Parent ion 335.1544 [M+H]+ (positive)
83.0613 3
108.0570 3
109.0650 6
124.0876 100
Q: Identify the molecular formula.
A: C16H22N4O2S
Q: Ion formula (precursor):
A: C16H23N4O2S+
Q: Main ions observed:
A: 124.0876 C6H10N3+; 108.0570 C5H6N3+
Q: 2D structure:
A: Cc1ccc(C)c(S(=O)(=O)N2CCN(c3cnn(C)c3)CC2)c1
Q: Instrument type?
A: Bruker timsTOF Pro 2
Q: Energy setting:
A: 60 eV
Q: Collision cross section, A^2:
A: 178.9
